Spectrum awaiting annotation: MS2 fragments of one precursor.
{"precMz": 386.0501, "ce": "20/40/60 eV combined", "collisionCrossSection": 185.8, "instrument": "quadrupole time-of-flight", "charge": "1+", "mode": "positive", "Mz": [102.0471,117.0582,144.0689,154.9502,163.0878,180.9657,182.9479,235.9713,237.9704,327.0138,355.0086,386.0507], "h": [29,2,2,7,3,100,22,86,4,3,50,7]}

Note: [M+H]+ assumed; M = 386.0501 - 1.0073 = 385.0428 Da.
Elemental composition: C18H16BrN3O2, +0.6 ppm, RDBE 12.
Identify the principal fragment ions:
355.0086 C17H12BrN2O2+, loss of methylamine (CH5N)
327.0138 C16H12BrN2O+, loss of C2H5NO
235.9713 C10H7BrNO+, loss of C8H10N2O
154.9502 C6H4Br+, loss of C12H13N3O2
Explained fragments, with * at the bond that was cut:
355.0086 *C(=O)c1cccc(NCc2ncc(-c3cccc(Br)c3)o2)c1
327.0138 *c1cccc(NCc2ncc(-c3cccc(Br)c3)o2)c1
235.9713 *Cc1ncc(-c2cccc(Br)c2)o1
154.9502 *c1cccc(Br)c1
Everything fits CNC(=O)c1cccc(NCc2ncc(-c3cccc(Br)c3)o2)c1, a C18H16BrN3O2 molecule.
